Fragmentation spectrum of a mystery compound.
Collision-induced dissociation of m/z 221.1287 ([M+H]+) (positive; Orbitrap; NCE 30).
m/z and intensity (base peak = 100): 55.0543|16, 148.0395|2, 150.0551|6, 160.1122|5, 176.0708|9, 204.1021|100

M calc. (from [M+H]+): 221.1287 - 1.0073 = 220.1214 Da
Entry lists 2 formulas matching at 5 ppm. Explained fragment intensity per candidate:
C12H16N2O2 +1.1 ppm, 100%
C9H17FN2O3 -4.1 ppm, 12%
Fragment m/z 160.1122 (C11H14N+) is derivable from C12H16N2O2 only; C9H17FN2O3 lacks the atoms for it.
Highest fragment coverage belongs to C12H16N2O2, which deviates by +1.1 ppm and has RDBE 6.
Which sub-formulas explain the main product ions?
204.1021 C12H14NO2+, loss of ammonia (H3N)
176.0708 C10H10NO2+, loss of C2H7N
160.1122 C11H14N+, loss of CH3NO2
150.0551 C8H8NO2+, loss of C4H9N
55.0543 C4H7+, loss of C8H10N2O2
Proposed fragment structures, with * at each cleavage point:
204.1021 *C1CCN(c2ccc(C(=O)O)cc2)CC1
160.1122 *c1ccc(N2CCC(*)CC2)cc1
All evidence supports C12H16N2O2 with the connectivity NC1CCN(c2ccc(C(=O)O)cc2)CC1.
